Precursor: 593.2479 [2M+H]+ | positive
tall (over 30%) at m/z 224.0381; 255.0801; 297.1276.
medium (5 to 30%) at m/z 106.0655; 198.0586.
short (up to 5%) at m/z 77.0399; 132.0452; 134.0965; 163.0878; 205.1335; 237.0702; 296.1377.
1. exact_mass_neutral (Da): 296.1195
2. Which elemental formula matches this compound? C14H20N2O3S
3. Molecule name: 4-(1,1-dioxo-1lambda6,2-thiazolidin-2-yl)-N-methyl-N-(propan-2-yl)benzamide
4. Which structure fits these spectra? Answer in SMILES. CC(C)N(C)C(=O)c1ccc(N2CCCS2(=O)=O)cc1
5. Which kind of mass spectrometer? Bruker timsTOF Pro 2
6. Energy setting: 60 eV
7. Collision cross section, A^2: 229.8
